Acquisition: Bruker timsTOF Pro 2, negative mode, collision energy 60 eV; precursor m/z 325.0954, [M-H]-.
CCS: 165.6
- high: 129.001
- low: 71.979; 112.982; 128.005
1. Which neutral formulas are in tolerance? C11H17F3N4O2S (+0.8 ppm), C12H21F2N2O2PS (-0.8 ppm), C14H19N2O5P (-1.5 ppm), C11H14F4N4O3 (+7.6 ppm); 63 CHNOPSFCl formulas within 10 ppm
2. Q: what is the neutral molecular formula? C11H17F3N4O2S
3. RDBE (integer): 4
4. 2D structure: FC(F)(F)CN(CC(C)C)C(=O)CSc1n[nH]c(=O)n1C
